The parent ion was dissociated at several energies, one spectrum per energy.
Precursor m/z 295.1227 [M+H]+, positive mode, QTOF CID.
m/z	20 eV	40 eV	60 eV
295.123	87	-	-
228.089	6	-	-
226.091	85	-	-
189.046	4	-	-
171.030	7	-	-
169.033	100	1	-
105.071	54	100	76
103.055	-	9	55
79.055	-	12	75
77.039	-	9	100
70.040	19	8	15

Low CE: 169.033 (C8H9O2S+) most intense. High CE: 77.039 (C6H5+) most intense.
Question: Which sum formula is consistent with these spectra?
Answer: C13H18N4O2S
Question: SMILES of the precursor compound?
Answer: Cc1ccc(S(=O)(=O)NC(C)Cn2cncn2)c(C)c1
Question: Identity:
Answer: 2,4-dimethyl-N-[1-(1H-1,2,4-triazol-1-yl)propan-2-yl]benzene-1-sulfonamide
